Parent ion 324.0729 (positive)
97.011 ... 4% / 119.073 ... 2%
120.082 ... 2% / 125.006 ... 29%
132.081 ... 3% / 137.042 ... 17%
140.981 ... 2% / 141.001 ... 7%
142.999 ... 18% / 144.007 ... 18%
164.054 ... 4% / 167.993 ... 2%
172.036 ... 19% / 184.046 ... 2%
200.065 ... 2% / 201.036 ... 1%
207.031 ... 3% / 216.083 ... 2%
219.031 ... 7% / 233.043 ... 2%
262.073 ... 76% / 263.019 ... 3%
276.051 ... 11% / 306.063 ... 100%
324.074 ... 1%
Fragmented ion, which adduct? [M+H]+
Possible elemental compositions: C15H17NO3S2 (+2.0 ppm), C12H16ClF2N3OS (-4.5 ppm), C7H13F4N5O3S (-5.9 ppm), C14H12F2N3O2P (+6.5 ppm), C11H19ClN3O2PS (+9.9 ppm); 73 CHNOPSFCl formulas within 10 ppm
Formula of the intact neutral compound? C15H17NO3S2
double_bond_equivalents: 8
Structural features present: carboxylic acid, tertiary amine, benzene ring, thiophene
Identify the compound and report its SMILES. CN(Cc1ccc(S(C)=O)cc1)Cc1csc(C(=O)O)c1
Instrument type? Bruker timsTOF Pro 2
Energy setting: 20 eV
Collision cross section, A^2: 161.4
